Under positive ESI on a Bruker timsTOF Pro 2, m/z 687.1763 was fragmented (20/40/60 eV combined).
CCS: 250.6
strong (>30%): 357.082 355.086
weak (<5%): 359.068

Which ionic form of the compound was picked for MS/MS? [2M+H]+. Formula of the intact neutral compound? C16H14ClN5O2.
